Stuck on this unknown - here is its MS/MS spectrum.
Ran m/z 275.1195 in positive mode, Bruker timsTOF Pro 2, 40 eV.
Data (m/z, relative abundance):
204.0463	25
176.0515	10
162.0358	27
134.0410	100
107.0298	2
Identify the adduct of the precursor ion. [M+H]+. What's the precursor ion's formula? C15H16FN2O2+. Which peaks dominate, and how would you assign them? 204.0463 C11H7FNO2+, 176.0515 C10H7FNO+, 162.0358 C9H5FNO+, 134.0410 C8H5FN+. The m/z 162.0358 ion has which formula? C9H5FNO+. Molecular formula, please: C15H15FN2O2. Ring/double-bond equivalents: 9. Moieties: amide; benzene ring; pyrrolidine; aryl fluoride. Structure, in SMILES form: Cc1oc(-c2ccccc2F)nc1C(=O)N1CCCC1. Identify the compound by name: 2-(2-fluorophenyl)-5-methyl-4-(pyrrolidine-1-carbonyl)-1,3-oxazole.
